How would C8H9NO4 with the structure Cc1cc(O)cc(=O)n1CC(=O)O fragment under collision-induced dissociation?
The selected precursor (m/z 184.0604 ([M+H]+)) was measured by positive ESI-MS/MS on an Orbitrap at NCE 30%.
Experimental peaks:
# mass/charge	Height	assignment
55.0179	5
84.0444	70	C4H6NO+
85.0284	3
96.0444	12	C5H6NO+
110.0601	11	C6H8NO+
138.0550	100	C7H8NO2+
166.0499	39	C8H8NO3+
184.0605	7	C8H10NO4+
